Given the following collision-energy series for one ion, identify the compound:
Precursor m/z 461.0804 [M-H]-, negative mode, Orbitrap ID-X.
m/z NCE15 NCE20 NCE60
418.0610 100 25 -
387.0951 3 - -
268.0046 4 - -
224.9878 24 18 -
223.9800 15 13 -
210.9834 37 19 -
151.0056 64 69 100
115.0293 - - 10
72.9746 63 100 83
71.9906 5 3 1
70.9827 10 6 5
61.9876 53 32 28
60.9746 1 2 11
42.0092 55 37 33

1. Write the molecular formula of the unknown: C19H19ClN6O4S
2. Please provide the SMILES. COc1ccc(C=NNC(=O)CSc2nnnn2-c2ccc(Cl)cc2)c(OC)c1OC
